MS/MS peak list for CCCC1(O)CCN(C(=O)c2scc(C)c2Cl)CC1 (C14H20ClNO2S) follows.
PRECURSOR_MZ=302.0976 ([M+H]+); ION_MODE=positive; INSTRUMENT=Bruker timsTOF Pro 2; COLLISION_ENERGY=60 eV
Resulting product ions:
158.9670(100) C6H4ClOS+; 130.9721(16) C5H4ClS+; 96.0035(3) C5H4S+; 94.9955(6) C5H3S+; 87.0002(12); 78.9412(6)
Ion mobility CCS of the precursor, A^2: 168.2
